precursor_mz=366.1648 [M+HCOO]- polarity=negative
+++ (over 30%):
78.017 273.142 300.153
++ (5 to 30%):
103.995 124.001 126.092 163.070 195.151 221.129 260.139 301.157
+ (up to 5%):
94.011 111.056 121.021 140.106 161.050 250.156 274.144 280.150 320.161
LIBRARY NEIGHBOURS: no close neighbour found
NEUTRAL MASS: 321.1664
FORMULA: C14H22F3N3O2
FRAGMENTS: 300.153 C14H20F2N3O2-, 273.142 C13H19F2N2O2-, 260.139 C14H18N3O2-, 103.995 C3F2NO-, 78.017 C2H2F2N-
SMILES: O=C(NCC(F)(F)F)NC1CCN(C(=O)C2CCCCC2)C1
INSTRUMENT: Bruker timsTOF Pro 2
COLLISION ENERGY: 40 eV
CCS: 188.1
